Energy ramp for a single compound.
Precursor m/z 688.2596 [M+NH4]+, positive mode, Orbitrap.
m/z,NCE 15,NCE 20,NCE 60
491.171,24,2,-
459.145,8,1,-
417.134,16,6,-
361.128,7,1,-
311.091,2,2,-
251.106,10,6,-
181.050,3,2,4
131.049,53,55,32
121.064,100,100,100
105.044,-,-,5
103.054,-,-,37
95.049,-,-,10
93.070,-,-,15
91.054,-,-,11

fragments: 491.171 C28H27O8+; 417.134 C25H21O6+; 251.106 C17H15O2+; 131.049 C9H7O+; 121.064 C8H9O+; 103.054 C8H7+; 95.049 C6H7O+; 93.070 C7H9+
formula: C34H38O14
class: Lipids and lipid-like molecules > Prenol lipids > Terpene glycosides
smiles: COC(=O)C1=COC(OC2OC(CO)C(O)C(O)C2O)C(=CCOC(=O)C=Cc2ccccc2)C1CC(=O)OCCc1ccc(O)cc1
